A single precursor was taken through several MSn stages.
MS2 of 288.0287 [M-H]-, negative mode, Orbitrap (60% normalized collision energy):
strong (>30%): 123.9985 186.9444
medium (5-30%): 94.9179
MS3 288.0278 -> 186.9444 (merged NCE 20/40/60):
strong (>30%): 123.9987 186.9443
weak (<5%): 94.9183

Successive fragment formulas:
C11H15NO2PS2- -(C5H11NO)-> C6H4OPS2-
1. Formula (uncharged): C11H16NO2PS2
2. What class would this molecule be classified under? Phenol ethers / Anisoles
3. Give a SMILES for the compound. COc1ccc(P(=S)(S)N2CCOCC2)cc1
